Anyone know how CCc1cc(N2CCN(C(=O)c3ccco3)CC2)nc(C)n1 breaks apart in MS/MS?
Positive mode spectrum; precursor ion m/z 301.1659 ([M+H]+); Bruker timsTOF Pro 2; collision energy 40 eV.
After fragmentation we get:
high, > 30 %: [164.071 [C9H10NO2+], 95.014 [C5H3O2+]]
mid, 5–30 %: [301.167 [C16H21N4O2+], 164.119 [C9H14N3+], 139.087 [C7H11N2O+]]
low, ≤ 5 %: [137.108 [C8H13N2+], 123.093 [C7H11N2+], 138.056 [C7H8NO2+]]
CCS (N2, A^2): 176.3
